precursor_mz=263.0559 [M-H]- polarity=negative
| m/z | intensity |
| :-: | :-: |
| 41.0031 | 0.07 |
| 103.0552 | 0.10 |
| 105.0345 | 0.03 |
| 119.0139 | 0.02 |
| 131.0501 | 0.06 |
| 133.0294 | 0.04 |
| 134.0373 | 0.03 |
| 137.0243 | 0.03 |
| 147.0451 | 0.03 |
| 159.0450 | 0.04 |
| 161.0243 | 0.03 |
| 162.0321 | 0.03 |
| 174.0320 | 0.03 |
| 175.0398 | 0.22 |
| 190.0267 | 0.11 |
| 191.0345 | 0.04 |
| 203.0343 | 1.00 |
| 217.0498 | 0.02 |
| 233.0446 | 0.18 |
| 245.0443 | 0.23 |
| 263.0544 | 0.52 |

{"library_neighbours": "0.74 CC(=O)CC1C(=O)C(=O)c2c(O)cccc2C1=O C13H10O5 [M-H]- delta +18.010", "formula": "C13H12O6", "class": "Benzopyrans / 1-benzopyrans", "np_class": "Polyketides; Chromanes", "name": "Penialidin F", "smiles": "CC1(O)Cc2oc3cc(O)c(O)cc3c(=O)c2CO1", "reported_from": "Penicillium simplicissimum, Penicillium janthinellum, Penicillium ianthinellum", "instrument": "Orbitrap ID-X, MSn scans merged into one pseudo-MS2", "collision_energy": "NCE 20/40/45/60 merged"}
